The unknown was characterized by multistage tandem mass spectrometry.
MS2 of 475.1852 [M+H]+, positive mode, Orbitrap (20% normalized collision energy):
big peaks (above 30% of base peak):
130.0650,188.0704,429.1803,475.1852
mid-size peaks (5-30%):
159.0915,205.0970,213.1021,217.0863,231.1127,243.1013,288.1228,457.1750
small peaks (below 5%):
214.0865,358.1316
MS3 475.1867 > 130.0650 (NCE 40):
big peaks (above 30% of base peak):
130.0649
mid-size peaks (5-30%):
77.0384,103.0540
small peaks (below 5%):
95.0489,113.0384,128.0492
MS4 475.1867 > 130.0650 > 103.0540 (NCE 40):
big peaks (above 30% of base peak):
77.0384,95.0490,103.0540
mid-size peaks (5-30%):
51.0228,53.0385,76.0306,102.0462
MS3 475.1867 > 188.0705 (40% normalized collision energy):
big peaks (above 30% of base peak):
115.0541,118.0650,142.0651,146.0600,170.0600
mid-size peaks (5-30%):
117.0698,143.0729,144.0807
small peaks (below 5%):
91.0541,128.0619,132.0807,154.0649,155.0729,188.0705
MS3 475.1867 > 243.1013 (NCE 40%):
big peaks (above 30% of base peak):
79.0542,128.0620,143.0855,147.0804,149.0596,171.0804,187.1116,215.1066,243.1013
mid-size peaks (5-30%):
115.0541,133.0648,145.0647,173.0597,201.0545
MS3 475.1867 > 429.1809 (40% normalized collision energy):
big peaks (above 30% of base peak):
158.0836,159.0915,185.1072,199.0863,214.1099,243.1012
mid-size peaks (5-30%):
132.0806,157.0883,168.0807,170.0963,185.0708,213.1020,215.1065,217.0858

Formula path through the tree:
C27H27N2O6+ -(C18H19NO6)-> C9H8N+ -(CHN)-> C8H7+
C27H27N2O6+ -(C16H17NO4)-> C11H10NO2+
C27H27N2O6+ -(C12H12N2O3)-> C15H15O3+
C27H27N2O6+ -(CH2O2)-> C26H25N2O4+
{"formula": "C27H26N2O6", "smiles": "CC(Oc1ccc2c3c(c(=O)oc2c1)CCCC3)C(=O)NC(Cc1c[nH]c2ccccc12)C(=O)O"}
